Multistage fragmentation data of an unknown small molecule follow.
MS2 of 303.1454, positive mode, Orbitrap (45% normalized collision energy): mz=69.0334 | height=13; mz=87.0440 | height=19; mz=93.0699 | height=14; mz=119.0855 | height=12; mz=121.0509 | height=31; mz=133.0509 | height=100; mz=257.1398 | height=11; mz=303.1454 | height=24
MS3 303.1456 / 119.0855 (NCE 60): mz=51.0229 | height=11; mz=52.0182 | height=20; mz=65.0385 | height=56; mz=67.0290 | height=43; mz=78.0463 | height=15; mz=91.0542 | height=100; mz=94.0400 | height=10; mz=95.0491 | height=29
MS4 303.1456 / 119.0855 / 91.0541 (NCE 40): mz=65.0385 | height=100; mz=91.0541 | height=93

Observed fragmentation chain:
C15H19N4O3+, minus C6H8N4O3 gives C9H11+, minus C2H4 gives C7H7+
Fragmented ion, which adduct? [M+H]+. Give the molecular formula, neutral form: C15H18N4O3. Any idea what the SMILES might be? N#Cc1cncnc1N1CCC(C2CCC(C(=O)O)O2)CC1.
